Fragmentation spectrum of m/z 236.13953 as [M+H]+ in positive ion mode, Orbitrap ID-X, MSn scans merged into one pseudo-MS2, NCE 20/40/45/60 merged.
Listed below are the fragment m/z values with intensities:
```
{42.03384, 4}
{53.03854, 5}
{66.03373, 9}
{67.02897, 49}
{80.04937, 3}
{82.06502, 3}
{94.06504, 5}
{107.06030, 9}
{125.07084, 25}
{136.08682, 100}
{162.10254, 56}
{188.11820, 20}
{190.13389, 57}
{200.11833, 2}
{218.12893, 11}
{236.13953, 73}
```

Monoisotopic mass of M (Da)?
235.1321
Deduce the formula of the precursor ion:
C12H18N3O2+
Which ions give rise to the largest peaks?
218.12893 C12H16N3O+, 190.13389 C11H16N3+, 188.11820 C11H14N3+, 162.10254 C9H12N3+, 136.08682 C7H10N3+
Peak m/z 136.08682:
C7H10N3+
What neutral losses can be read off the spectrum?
H2O (water) to 218.12893, CH2O2 (formic acid (or H2O + CO)) to 190.13389
Composition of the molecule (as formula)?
C12H17N3O2
Determine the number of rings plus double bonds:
6
Moieties:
carboxylic acid; piperidine; pyrimidine
Which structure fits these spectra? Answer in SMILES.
Cc1cc(C)nc(N2CCC(C(=O)O)CC2)n1
